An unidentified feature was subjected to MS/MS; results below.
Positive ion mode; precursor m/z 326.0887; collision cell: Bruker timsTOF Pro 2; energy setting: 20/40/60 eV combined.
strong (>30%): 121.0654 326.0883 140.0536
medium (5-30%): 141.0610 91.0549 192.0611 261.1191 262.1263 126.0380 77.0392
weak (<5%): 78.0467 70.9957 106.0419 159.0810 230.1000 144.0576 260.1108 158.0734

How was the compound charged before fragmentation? [M+H]+. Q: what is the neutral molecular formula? C15H19NO3S2. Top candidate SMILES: COc1cccc(CS(=O)(=O)Cc2csc(C(C)C)n2)c1.
